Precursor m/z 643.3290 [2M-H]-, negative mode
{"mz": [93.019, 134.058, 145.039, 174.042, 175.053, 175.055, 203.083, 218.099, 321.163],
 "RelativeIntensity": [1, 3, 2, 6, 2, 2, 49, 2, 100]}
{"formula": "C20H22N2O2", "fragments": "321.163 C20H21N2O2-, 203.083 C11H11N2O2-, 174.042 C9H6N2O2-", "smiles": "c1cccc(C2CC(N(C(=O)c3cncc(O)c3)C3CC3)C2)c1C", "instrument": "Bruker timsTOF Pro 2", "collision_energy": "60 eV", "ccs": "248.8"}
